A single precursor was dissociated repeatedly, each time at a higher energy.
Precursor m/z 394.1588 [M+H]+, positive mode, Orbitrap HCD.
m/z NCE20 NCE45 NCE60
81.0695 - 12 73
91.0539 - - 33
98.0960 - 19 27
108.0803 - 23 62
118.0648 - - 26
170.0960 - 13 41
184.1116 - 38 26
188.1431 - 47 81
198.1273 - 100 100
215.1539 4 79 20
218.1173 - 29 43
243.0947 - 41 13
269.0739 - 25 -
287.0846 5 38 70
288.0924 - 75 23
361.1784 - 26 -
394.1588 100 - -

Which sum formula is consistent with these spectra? C22H23N3O2S
Inferred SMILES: C1CCCC2(C1)C(Nc1cccc(C)c1)=NC(=S)N2c1cccc(C(=O)O)c1
